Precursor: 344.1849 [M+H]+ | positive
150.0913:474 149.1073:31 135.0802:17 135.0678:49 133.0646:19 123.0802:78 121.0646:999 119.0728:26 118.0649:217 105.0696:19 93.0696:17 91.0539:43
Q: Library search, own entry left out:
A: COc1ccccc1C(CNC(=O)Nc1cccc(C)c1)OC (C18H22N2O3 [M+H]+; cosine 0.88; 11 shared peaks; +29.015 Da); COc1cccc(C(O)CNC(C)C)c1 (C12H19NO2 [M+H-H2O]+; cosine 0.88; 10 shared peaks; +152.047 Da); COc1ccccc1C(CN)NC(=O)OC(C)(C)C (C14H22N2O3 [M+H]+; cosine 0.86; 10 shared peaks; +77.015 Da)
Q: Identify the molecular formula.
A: C20H25NO4
Q: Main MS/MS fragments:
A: 150.0913 C9H12NO+, 135.0678 C8H9NO+, 123.0802 C8H11O+, 121.0646 C8H9O+, 118.0649 C8H8N+, 91.0539 C7H7+
Q: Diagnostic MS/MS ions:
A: 121.0646 = methoxybenzyl, 91.0539 = benzyl/tropylium
Q: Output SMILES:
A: COc1ccc(CCC(=O)NCC(OC)c2cccc(OC)c2)cc1
Q: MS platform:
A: Orbitrap ID-X
Q: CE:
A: NCE 60
